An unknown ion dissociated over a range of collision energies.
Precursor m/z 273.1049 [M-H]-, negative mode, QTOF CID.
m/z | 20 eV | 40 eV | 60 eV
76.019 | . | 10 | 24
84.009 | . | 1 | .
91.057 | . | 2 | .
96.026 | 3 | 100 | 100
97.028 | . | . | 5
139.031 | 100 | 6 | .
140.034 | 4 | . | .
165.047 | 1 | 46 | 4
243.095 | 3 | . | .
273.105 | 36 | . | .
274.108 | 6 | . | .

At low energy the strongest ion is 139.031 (C6H4FN2O-), but at high energy 96.026 (C5H3FN-) outgrows it.
{"formula": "C15H15FN2O2", "smiles": "N(C(=O)c1cncc(F)c1)C(CO)Cc1ccccc1", "name": "5-fluoro-N-(1-hydroxy-3-phenylpropan-2-yl)pyridine-3-carboxamide"}
